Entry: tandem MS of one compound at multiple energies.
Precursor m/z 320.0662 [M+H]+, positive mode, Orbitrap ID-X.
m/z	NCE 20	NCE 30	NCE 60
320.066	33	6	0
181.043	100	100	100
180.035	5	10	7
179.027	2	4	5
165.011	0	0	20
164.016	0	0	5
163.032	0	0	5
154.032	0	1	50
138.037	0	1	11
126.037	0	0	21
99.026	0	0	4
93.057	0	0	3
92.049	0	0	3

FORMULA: C15H11F2N3OS
SMILES: Cc1sc2ncn(N=Cc3c(F)cccc3F)c(=O)c2c1C
